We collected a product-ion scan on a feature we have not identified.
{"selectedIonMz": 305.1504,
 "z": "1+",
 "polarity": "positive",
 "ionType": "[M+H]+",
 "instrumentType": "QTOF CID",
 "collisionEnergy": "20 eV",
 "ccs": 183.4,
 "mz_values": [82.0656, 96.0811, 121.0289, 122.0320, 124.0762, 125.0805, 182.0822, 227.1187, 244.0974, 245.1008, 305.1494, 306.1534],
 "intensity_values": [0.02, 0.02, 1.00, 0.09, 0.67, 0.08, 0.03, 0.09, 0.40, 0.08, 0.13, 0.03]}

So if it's [M+H]+, the molecule itself is 305.1504 - 1.0073 = 304.1431 Da.
29 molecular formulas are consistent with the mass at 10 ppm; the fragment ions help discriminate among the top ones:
C9H20N8O2S +0.4 ppm, 85%
C16H20N2O4 +2.7 ppm, 92%
C10H21N6O3P +6.1 ppm, 92%
C9H17FN8O3 +7.8 ppm, 92%
C11H18F2N6O2 -9.2 ppm, 72%
Tied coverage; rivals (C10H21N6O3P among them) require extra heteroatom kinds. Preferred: C16H20N2O4, +2.7 ppm, RDBE 8.
Breaking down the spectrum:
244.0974 C14H14NO3+, loss of C2H7NO
227.1187 C14H15N2O+, loss of C2H6O3
124.0762 C7H10NO+, loss of C9H11NO3
121.0289 C7H5O2+, loss of C9H16N2O2
What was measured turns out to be CC(C)c1cnc(COc2ccc(C(=O)NCCO)cc2)o1, i.e. C16H20N2O4.
